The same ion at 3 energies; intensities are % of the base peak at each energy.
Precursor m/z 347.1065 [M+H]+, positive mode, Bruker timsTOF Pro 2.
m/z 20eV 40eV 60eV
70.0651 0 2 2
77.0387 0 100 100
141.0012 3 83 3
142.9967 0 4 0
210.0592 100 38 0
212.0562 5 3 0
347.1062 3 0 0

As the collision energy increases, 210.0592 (C10H12NO2S+) gives way to 77.0387 (C6H5+) as the dominant ion.
Write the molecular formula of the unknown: C17H18N2O4S. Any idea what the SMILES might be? O=C(Nc1ccccc1O)C1CCCN1S(=O)(=O)c1ccccc1.
